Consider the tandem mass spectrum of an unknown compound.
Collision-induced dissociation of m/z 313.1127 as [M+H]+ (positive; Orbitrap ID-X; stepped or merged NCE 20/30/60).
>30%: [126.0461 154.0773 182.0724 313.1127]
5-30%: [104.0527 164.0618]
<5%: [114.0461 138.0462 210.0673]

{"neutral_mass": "312.1056", "fragments": "182.0724 C8H9FN3O+; 164.0618 C8H7FN3+; 154.0773 C7H9FN3+; 126.0461 C5H5FN3+; 104.0527 C4H10NS+", "formula": "C13H17FN4O2S", "groups": "amide, aniline nitrogen, thioether, morpholine, pyrimidine, aryl fluoride", "smiles": "O=C(C1CN(c2ncc(F)cn2)CCO1)N1CCSCC1"}
